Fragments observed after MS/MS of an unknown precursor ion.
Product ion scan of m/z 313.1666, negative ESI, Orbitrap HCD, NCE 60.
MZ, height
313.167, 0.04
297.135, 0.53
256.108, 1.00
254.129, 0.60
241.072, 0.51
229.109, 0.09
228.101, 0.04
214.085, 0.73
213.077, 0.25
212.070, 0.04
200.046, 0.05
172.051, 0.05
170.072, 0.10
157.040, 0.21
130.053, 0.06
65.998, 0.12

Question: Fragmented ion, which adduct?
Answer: [M-H]-
Question: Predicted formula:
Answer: C17H22N4O2
Question: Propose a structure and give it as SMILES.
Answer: COc1cc(Nc2ccc(NC(=O)CC(C)C)cc2)nc(C)n1
